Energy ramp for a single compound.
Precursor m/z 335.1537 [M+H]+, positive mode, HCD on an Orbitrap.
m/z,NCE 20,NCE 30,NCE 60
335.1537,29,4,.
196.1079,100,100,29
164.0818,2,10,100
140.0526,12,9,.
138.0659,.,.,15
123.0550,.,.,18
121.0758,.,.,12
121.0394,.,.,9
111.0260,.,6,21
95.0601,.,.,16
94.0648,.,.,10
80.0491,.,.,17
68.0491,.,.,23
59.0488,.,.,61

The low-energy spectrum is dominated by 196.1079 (C9H14N3O2+), the high-energy spectrum by 164.0818 (C8H10N3O+).
Top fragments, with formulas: 196.1079 C9H14N3O2+; 164.0818 C8H10N3O+; 140.0526 C7H10NS+; 138.0659 C6H8N3O+; 123.0550 C6H7N2O+; 121.0758 C7H9N2+; 111.0260 C6H7S+; 95.0601 C5H7N2+
What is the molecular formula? C16H22N4O2S
Inferred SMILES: O=C(Nc1c(C)nn(CCOC)c1C)N1CCc2sccc2C1
